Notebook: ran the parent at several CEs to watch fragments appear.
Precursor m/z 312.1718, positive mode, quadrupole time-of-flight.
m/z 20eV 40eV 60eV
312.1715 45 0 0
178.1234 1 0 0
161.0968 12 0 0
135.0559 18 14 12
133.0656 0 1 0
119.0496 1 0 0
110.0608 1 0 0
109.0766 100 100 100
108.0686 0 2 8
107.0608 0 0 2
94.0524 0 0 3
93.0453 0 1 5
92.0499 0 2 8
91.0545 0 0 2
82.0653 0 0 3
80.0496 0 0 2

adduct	[M+H-CH3OH]+
fragments	135.0559 C7H7N2O+, 109.0766 C6H9N2+
formula	C19H25N3O3
smiles	CCCOc1ccc(CNC(=O)N(C)Cc2cccc(OC)c2)cn1
